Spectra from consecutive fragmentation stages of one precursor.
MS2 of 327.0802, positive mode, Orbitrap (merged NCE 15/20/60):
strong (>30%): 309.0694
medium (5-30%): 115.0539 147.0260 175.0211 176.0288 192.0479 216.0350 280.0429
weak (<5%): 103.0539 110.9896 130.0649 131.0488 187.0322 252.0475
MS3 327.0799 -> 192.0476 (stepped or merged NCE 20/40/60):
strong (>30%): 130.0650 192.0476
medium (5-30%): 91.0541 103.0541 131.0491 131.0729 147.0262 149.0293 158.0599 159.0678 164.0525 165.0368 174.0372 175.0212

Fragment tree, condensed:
C17H15N2O3S+ -(C7H5NO2)-> C10H10NOS+
{"adduct": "[M+H]+", "formula": "C17H14N2O3S", "smiles": "OC(CNc1nc2ccccc2o1)c1ccc(-c2ccco2)s1"}
